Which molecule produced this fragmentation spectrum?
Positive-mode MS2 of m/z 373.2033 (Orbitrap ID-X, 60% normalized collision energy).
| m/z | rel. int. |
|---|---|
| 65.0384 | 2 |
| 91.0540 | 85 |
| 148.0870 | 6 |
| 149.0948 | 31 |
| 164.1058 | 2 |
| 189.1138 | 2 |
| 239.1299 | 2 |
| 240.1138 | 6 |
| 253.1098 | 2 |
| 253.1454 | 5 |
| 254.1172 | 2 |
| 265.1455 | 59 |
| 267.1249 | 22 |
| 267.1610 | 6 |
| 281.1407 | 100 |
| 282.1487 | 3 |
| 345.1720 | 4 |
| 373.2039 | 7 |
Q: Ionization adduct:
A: [M+H]+
Q: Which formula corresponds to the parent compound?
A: C23H24N4O
Q: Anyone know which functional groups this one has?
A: aniline nitrogen; benzene ring; pyrimidine
Q: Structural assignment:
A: c1ccc(CNc2nc(N3CCOc4ccccc43)nc3c2CCCC3)cc1
